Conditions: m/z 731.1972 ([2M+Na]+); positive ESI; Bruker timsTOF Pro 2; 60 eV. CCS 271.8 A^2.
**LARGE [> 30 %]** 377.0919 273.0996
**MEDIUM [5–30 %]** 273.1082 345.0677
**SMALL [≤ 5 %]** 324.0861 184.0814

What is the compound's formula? C19H18N2O3S
Report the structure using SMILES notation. COC(=O)CSc1nc2ccccc2c(=O)n1-c1cccc(C)c1C
Annotated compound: methyl 2-{[3-(2,3-dimethylphenyl)-4-oxo-3,4-dihydroquinazolin-2-yl]sulfanyl}acetate
